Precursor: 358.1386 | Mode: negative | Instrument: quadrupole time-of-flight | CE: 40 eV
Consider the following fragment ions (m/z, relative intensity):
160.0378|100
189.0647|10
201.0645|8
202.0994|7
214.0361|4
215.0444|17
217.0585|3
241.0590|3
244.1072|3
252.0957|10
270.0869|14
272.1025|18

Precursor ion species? [M-H]-. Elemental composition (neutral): C16H20F3N3O3. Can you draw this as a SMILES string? Cc1nc(C(F)(F)F)ccc1C(=O)N1CCN(C(C)CC(=O)O)CC1.
